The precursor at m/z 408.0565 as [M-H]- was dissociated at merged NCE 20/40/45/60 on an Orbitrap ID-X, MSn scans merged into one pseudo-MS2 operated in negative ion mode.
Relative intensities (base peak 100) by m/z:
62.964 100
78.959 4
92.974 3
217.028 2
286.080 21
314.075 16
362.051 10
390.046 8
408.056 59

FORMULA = C14H15F3N3O6P
SMILES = c1c(N2CCOCC2)c(C(F)(F)F)cc2[nH]c(=O)c(=O)n(CP(=O)(O)O)c12
NAME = Fanapanel
